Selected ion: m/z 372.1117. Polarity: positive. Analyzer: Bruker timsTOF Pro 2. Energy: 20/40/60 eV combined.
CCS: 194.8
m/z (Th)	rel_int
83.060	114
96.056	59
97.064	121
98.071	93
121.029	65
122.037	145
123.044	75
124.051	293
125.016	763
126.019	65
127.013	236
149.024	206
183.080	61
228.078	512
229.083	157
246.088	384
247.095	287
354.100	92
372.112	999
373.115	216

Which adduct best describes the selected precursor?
[M+H]+
Proposed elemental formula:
C19H18ClN3O3
Characteristic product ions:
125.016 = chlorobenzyl
SMILES:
COc1cc(C(=O)Nc2ccn(C)n2)ccc1OCc1ccccc1Cl
